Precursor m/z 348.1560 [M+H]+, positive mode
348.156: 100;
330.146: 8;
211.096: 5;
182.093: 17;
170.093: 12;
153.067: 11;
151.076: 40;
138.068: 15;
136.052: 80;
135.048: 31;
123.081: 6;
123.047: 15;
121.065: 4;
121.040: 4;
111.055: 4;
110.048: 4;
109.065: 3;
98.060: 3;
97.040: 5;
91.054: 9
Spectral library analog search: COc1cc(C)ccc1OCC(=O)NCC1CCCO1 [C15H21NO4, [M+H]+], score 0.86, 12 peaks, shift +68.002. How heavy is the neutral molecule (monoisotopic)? 347.1481. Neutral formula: C17H21N3O5. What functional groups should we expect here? amide, methoxy, benzene ring, pyrazole. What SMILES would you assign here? c1cc(C)cc(OC)c1OCC(=O)NC1COCC1Oc1cn[nH]c1. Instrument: Bruker timsTOF Pro 2. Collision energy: 20/40/60 eV combined. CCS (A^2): 177.0.
